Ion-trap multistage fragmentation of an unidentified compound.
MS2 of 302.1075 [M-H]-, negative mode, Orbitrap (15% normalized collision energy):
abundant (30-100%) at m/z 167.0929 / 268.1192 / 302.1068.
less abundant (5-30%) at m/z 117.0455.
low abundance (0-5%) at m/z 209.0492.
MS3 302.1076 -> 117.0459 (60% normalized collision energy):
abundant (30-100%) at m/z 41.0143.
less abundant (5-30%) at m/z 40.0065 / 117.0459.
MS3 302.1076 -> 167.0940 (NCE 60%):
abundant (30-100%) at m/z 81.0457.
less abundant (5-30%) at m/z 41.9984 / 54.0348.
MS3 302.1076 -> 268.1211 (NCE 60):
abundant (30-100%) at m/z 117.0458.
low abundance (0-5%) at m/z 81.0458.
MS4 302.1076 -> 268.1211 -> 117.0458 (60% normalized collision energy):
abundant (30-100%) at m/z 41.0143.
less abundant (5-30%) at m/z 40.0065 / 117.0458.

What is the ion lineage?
C14H16N5OS- -(C7H11N3OS)-> C7H5N2-
C14H16N5OS- -(C7H5NS)-> C7H11N4O-
C14H16N5OS- -(H2S)-> C14H14N5O- -(C7H9N3O)-> C7H5N2-
FORMULA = C14H17N5OS
SMILES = Cc1cnn(CCC(=O)NNC(=S)Nc2ccccc2)c1
